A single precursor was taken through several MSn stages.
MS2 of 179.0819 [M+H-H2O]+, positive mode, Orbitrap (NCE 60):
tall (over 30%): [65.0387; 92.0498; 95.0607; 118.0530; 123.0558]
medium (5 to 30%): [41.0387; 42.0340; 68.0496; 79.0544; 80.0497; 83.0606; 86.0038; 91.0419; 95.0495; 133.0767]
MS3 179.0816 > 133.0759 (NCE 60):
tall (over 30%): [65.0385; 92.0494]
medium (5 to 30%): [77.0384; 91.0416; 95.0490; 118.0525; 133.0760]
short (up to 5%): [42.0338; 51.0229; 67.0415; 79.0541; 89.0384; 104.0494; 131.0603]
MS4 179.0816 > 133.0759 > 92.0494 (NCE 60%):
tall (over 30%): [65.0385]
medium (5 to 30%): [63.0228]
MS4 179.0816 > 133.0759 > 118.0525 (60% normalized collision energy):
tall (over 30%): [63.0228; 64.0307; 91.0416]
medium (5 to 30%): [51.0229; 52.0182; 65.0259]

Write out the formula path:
C9H11N2O2+ -(CH2O2)-> C8H9N2+ -(C2H3N)-> C6H6N+
C9H11N2O2+ -(CH2O2)-> C8H9N2+ -(CH3)-> C7H6N2+
Deduce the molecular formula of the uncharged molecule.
C9H12N2O3
Suggested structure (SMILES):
Cn1cc(C(=O)O)c(C2CCOC2)n1
